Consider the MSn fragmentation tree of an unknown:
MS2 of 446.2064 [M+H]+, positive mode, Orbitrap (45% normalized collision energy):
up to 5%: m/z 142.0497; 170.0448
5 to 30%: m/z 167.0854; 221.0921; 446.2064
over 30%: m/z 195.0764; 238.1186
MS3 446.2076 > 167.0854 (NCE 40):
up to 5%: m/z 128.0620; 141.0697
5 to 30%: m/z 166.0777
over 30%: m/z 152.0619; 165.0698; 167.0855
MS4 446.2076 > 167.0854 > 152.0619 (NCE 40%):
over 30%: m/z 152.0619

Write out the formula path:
C26H28N3O4+ -(C13H17N3O4)-> C13H11+ -(CH3)-> C12H8+
1. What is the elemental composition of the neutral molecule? C26H27N3O4
2. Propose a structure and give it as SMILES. COc1cn2c(cc1=O)C(=O)N(CCNC(=O)CC(c1ccccc1)c1ccccc1)CC2
